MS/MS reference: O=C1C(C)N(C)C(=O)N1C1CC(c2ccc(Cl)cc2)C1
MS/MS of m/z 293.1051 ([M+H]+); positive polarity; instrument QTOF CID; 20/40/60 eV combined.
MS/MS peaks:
- Major (>30%): 165.047, 130.077, 129.068, 125.016
- Moderate (5-30%): 293.105, 128.062, 127.055, 115.055
- Minor (<5%): 101.071, 89.039, 86.061
CCS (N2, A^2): 173.0
